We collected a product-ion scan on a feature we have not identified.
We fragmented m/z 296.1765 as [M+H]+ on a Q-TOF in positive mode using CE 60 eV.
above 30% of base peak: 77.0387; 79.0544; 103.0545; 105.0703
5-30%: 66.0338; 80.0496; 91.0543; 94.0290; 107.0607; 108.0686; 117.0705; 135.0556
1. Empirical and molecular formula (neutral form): C18H21N3O
2. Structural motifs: amide; benzene ring; pyrimidine
3. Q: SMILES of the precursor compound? Cc1cccc(CN(C(=O)c2cnc(C)nc2C)C2CC2)c1
